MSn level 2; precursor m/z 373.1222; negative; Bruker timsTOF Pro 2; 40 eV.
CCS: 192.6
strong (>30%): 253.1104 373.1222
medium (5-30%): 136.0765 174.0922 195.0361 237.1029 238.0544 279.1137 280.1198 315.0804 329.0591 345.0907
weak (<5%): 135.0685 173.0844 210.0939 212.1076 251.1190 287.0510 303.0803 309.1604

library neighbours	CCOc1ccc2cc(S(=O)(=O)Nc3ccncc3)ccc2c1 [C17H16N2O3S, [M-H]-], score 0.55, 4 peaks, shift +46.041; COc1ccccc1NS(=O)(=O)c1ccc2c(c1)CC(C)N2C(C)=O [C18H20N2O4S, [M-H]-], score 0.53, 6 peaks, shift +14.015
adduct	[M-H]-
candidate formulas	C14H29Cl2N2O3P (+0.5 ppm), C19H22N2O4S (-1.5 ppm), C16H24Cl2N4O2 (+4.9 ppm), C9H21ClF2N10S (-8.9 ppm), C12H22F3N4O4P (-9.6 ppm); 117 CHNOPSFCl formulas within 10 ppm
formula	C19H22N2O4S
precursor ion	C19H21N2O4S-
rdbe	10
smiles	CCOc1cccc(NS(=O)(=O)c2ccc3c(c2)CC(C)N3C(C)=O)c1
